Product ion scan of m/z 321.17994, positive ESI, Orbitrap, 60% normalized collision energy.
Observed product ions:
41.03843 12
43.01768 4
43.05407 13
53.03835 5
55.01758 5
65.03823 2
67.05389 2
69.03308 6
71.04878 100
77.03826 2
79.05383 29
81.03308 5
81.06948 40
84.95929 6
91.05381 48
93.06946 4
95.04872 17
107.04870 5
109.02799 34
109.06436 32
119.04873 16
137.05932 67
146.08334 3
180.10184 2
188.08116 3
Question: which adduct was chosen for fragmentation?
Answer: [M+H]+
Question: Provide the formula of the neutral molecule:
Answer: C17H24N2O4
Question: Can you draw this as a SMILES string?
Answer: CC(C)c1ccoc1C(=O)N1CCN(C(=O)C2CCCO2)CC1
